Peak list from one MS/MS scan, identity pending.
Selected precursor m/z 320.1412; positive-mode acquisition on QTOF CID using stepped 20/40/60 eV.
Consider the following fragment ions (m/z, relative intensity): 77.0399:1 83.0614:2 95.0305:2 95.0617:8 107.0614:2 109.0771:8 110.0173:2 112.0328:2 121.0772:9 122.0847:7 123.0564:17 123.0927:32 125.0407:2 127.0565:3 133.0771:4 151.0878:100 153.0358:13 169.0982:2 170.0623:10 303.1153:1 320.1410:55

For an [M+H]+ ion, the uncharged species has mass 320.1412 - 1.0073 = 319.1339 Da.
Elemental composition C16H18FN3O3 (+2.2 ppm, RDBE 9), picked from 45 formulas within 10 ppm.
My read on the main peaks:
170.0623 C8H9FNO2+, loss of C8H10N2O
153.0358 C8H6FO2+, loss of C8H13N3O
What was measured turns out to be COc1cccc(C(=O)NC2(c3nc(C)c[nH]3)CCOC2)c1F, i.e. C16H18FN3O3.
